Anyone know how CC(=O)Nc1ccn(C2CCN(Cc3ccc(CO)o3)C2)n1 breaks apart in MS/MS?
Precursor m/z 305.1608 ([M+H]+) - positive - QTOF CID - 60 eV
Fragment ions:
(65.0390, 0.09)
(69.0325, 0.06)
(70.0647, 0.12)
(79.0535, 0.03)
(80.0493, 0.05)
(81.0345, 0.04)
(82.0413, 0.16)
(83.0490, 1.00)
(91.0542, 0.04)
(93.0344, 0.03)
(95.0491, 0.03)
(108.0559, 0.13)
(111.0444, 0.31)
(115.0535, 0.03)
(118.0658, 0.02)
(126.0681, 0.03)
(162.0914, 0.03)
CCS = 168.5
